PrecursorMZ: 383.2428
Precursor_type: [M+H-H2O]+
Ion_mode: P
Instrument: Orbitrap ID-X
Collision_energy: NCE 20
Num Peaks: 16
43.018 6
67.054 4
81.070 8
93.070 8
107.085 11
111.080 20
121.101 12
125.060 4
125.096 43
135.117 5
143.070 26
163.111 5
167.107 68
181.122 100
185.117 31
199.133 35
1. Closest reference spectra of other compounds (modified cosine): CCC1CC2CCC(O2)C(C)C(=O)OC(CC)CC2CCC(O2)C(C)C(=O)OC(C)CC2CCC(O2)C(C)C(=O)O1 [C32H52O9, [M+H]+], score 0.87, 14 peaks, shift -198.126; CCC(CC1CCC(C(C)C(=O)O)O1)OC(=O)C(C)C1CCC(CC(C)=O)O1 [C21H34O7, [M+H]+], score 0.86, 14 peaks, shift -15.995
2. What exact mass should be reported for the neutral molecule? 400.2461
3. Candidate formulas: C21H36O7 (0.0 ppm), C16H33N8O2P (-0.8 ppm), C13H34FN8O3P (-3.7 ppm); 27 CHNOPSFCl formulas within 5 ppm
4. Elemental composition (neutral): C21H36O7
5. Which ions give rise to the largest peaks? 199.133 C11H19O3+, 185.117 C10H17O3+, 181.122 C11H17O2+, 167.107 C10H15O2+, 143.070 C7H11O3+, 125.096 C8H13O+, 121.101 C9H13+, 111.080 C7H11O+
6. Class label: Organic acids and derivatives > Carboxylic acids and derivatives > Dicarboxylic acids and derivatives
7. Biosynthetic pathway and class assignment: Polyketides / Polyethers
8. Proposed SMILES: CCC(O)CC1CCC(C(C)C(=O)OC(C)CC2CCC(C(C)C(=O)O)O2)O1
9. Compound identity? Bonactin
